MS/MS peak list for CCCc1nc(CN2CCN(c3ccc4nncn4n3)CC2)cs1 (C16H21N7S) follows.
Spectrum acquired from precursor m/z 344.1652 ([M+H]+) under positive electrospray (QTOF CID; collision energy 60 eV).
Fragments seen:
moderate: 70.0653 [C4H8N+], 84.0681 [C4H8N2+], 94.0399, 125.0295 [C6H7NS+], 134.0717, 148.0626 [C6H6N5+], 162.0778 [C7H8N5+]. intense: 70.9950, 83.0604 [C4H7N2+], 121.0512 [C5H5N4+], 140.0533 [C7H10NS+].
